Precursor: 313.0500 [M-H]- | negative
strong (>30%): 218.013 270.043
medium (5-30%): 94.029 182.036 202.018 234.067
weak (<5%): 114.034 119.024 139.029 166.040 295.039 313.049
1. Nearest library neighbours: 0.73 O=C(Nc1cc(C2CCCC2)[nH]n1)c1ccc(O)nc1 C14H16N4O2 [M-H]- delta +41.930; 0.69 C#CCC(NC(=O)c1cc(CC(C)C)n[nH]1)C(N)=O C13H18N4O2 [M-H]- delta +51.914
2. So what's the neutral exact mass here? 314.0571
3. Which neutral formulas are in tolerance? C15H11ClN4O2 (+0.7 ppm), C9H12F2N2O8 (+3.5 ppm), C13H10N6O2S (-4.2 ppm), C12H11FN2O7 (+7.2 ppm); 84 CHNOPSFCl formulas within 10 ppm
4. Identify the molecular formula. C15H11ClN4O2
5. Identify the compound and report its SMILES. O=C(Nc1cc(-c2cccc(Cl)c2)n[nH]1)c1cc(O)ccn1
6. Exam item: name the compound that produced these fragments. N-[3-(3-chlorophenyl)-1H-pyrazol-5-yl]-4-hydroxypyridine-2-carboxamide
7. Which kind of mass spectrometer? Bruker timsTOF Pro 2
8. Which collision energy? 40 eV
9. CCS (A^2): 283.9
